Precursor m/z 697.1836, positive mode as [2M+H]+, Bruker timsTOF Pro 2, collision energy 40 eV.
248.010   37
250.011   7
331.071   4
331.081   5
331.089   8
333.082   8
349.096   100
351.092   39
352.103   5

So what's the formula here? C17H17ClN2O4. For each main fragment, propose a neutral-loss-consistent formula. 349.096 C17H18ClN2O4+.
